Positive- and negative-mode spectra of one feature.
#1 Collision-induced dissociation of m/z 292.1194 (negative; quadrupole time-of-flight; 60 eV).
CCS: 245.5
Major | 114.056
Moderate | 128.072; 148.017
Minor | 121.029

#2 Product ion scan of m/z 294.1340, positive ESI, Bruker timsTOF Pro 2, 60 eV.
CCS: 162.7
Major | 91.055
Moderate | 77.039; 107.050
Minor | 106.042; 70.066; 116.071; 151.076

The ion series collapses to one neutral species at 293.1267 from 292.1194 as [M-H]-; 293.1267 from 294.1340 as [M+H]+.
formula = C15H19NO5
fragments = from the [M-H]- precursor, 128.072 C6H10NO2-; 121.029 C7H5O2-; 114.056 C5H8NO2-
smiles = COc1cccc(OC)c1CC(=O)N1CCCC1C(=O)O
